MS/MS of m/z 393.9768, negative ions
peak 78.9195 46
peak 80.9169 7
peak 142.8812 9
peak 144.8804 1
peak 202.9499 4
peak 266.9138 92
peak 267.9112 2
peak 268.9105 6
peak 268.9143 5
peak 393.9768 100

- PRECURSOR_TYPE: [M-H]-
- So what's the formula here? C13H15BrFNO5S
- For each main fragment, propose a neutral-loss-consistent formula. 266.9138 C7H5BrFO3S-; 78.9195 Br-
- Canonical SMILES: COc1ccc(Br)c(S(=O)(=O)N2C(C)CCC2C(=O)O)c1F
- Exam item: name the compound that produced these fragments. (2S,5S)-1-(6-bromo-2-fluoro-3-methoxybenzenesulfonyl)-5-methylpyrrolidine-2-carboxylic acid
- MS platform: Bruker timsTOF Pro 2
- CE: 20 eV
- CCS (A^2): 170.7
